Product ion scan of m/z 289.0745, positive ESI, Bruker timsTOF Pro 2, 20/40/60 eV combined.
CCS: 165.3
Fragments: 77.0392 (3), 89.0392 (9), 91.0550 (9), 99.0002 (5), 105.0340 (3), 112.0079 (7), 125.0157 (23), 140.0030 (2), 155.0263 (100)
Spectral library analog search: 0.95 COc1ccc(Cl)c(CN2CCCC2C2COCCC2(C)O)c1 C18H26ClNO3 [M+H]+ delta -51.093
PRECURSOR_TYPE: [M+H]+
What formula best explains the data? C15H13ClN2O2
Best-matching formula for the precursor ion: C15H14ClN2O2+
Can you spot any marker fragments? 125.0157 = chlorobenzyl, 91.0550 = benzyl/tropylium, 77.0392 = phenyl
Groups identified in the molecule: methoxy; nitrile; benzene ring; pyridine; aryl chloride
Name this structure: 1-[(2-chloro-5-methoxyphenyl)methyl]-4-methyl-2-oxo-1,2-dihydropyridine-3-carbonitrile
SMILES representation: COc1ccc(Cl)c(Cn2ccc(C)c(C#N)c2=O)c1
